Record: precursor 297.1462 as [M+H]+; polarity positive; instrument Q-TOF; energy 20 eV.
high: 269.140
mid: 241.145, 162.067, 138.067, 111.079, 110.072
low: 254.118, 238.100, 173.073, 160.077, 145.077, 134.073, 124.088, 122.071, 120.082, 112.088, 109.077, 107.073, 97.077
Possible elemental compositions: C12H25FN2OS2 (-1.0 ppm), C15H16N6O (+1.2 ppm), C20H18F2 (+4.3 ppm), C12H22F2N2O2S (+6.5 ppm); 29 CHNOPSFCl formulas within 10 ppm. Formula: C15H16N6O. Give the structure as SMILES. Cc1cccc(-n2cc(C(=O)Nc3cc(C)nn3C)nn2)c1. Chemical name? N-(1,3-dimethyl-1H-pyrazol-5-yl)-1-(3-methylphenyl)-1H-1,2,3-triazole-4-carboxamide.
